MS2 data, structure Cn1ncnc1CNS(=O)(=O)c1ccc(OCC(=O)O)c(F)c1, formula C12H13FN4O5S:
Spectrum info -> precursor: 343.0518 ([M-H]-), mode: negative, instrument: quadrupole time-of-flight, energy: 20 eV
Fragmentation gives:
strong (>30%): 285.048 [C10H10FN4O3S-]
medium (5-30%): 295.051 [C11H11N4O4S-]
weak (<5%): 323.045 [C12H11N4O5S-]
Ion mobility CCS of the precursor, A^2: 168.7
